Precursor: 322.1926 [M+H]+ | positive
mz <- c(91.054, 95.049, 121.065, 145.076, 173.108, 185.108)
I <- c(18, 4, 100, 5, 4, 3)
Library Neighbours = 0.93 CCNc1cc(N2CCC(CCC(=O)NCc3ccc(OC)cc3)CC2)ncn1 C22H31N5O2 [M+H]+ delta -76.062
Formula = C20H23N3O
Smiles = COc1ccc(CN2CCCC(c3nc4ccccc4[nH]3)C2)cc1
Instrument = Orbitrap ID-X
Collision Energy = NCE 60
